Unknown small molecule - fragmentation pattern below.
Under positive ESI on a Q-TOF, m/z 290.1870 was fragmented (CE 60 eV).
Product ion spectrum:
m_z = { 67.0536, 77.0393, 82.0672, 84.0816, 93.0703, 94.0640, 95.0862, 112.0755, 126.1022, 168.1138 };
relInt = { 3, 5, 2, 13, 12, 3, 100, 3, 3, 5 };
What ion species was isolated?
[M+H]+
Composition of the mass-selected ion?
C16H24N3O2+
What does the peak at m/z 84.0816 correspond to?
C5H10N+
Seeing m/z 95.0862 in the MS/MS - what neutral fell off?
C9H13N3O2
Diagnostic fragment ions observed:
84.0816 = tetrahydropyridinium (piperidine type)
Write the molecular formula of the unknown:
C16H23N3O2
Q: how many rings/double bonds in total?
7
Groups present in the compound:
amide, piperidine
Propose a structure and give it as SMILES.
Cc1noc(C2CCN(C(=O)C3CC4CCC3C4)CC2)n1
